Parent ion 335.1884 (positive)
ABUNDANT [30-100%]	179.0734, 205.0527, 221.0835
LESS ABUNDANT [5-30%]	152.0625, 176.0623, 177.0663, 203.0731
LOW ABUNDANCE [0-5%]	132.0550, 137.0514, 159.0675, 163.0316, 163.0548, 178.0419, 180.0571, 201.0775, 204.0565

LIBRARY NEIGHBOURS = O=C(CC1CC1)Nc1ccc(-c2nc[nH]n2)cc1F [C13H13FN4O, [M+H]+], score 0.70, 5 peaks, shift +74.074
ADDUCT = [M+H]+
NEUTRAL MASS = 334.1805
CANDIDATE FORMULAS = C17H23FN4O2 (+1.9 ppm), C12H24ClFN8 (+4.4 ppm), C16H27FO6 (+5.9 ppm), C14H27FN4O2S (-8.2 ppm), C12H21F3N8 (-9.0 ppm); 32 CHNOPSFCl formulas within 10 ppm
FORMULA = C17H23FN4O2
GROUPS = amide; alcohol; benzene ring; aryl fluoride
SMILES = CCCC(O)(CCC)CC(=O)Nc1ccc(-c2nc[nH]n2)cc1F
NAME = N-[2-fluoro-4-(1H-1,2,4-triazol-3-yl)phenyl]-3-hydroxy-3-propylhexanamide
INSTRUMENT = Bruker timsTOF Pro 2
COLLISION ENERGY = 40 eV
CCS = 190.4
